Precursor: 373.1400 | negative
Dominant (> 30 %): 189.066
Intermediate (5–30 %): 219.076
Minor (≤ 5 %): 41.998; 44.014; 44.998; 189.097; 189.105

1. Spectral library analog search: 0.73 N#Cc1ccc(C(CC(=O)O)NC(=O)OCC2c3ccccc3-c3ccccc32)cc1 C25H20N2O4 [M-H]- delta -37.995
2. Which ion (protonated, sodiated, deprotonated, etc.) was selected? [M+HCOO]-
3. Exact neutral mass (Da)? 328.1423
4. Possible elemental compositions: C16H22F2N2OS (-0.9 ppm), C18H20N2O4 (-1.6 ppm), C19H21FN2S (+2.6 ppm); 24 CHNOPSFCl formulas within 5 ppm
5. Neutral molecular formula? C18H20N2O4
6. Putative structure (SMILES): O=C(NC(CO)C(=O)NCc1ccccc1)OCc1ccccc1
7. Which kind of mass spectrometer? Orbitrap ID-X
8. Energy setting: 20% (normalized)
